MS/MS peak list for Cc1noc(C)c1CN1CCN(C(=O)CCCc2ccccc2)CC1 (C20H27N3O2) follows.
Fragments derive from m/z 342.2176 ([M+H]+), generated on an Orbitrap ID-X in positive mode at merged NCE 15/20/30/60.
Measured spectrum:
strong (>30%): 68.049 [C4H6N+] 233.165 [C14H21N2O+] 110.060 [C6H8NO+] 87.091 [C4H11N2+] 342.217 [C20H28N3O2+]
medium (5-30%): 43.018 [C2H3O+]
weak (<5%): 147.080 [C10H11O+] 91.054 [C7H7+]
